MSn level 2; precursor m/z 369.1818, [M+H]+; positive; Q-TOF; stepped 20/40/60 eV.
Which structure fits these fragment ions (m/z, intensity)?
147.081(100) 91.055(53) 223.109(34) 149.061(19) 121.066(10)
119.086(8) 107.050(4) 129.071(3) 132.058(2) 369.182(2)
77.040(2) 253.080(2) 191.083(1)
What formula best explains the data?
C21H24N2O4
Candidate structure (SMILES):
COC(=O)c1ccc(CN(C)C(=O)NC2CC(C)Oc3ccccc32)cc1
